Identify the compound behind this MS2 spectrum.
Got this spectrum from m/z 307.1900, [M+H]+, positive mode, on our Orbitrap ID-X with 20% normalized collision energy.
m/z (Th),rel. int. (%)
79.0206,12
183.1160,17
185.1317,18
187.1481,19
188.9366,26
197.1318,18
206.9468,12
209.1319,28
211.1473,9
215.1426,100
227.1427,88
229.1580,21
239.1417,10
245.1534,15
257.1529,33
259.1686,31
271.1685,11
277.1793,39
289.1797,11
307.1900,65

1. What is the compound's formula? C18H26O4
2. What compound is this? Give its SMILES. COC(=O)CCC1(C)C(C)=CC(=O)C23COCC2CCCC13
